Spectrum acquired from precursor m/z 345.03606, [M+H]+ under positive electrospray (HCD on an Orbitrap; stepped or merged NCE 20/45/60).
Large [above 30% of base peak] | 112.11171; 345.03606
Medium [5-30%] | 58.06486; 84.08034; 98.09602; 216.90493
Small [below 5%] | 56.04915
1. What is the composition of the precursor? C14H19BrClN2O+
2. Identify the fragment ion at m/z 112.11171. C7H14N+
3. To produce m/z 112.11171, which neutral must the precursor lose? C7H5BrClNO
4. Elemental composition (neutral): C14H18BrClN2O
5. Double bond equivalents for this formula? 6
6. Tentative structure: O=C(NCC1CCCN1CC)c1cc(Br)ccc1Cl
